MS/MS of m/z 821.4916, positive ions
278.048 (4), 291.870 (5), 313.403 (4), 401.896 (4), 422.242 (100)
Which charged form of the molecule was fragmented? [2M+Na]+. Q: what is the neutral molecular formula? C23H33N3O3. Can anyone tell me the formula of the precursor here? C46H66N6NaO6+. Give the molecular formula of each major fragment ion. 422.242 C23H33N3NaO3+. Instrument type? Bruker timsTOF Pro 2. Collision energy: 20 eV. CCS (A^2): 282.3.
